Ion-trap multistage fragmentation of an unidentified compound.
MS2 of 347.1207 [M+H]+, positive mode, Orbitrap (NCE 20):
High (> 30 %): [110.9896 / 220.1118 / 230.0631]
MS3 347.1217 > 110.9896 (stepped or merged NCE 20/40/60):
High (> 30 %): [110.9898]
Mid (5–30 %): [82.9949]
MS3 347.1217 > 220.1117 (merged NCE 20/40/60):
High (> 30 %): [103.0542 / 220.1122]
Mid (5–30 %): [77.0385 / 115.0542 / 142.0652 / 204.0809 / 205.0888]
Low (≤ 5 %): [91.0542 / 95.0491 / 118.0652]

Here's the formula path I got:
C21H19N2OS+ -(C16H16N2)-> C5H3OS+
C21H19N2OS+ -(C5H5NOS)-> C16H14N+
FORMULA	C21H18N2OS
SMILES	O=C(NCC(c1ccccc1)c1c[nH]c2ccccc12)c1cccs1
